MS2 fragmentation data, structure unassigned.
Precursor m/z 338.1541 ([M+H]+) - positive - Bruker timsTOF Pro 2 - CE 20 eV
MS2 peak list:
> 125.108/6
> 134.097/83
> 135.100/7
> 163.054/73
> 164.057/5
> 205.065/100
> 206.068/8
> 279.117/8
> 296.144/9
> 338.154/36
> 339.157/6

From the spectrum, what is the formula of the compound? C16H23N3O3S. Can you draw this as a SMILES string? CC(=O)NC1CCCN(S(=O)(=O)N2CCc3ccccc3C2)C1.
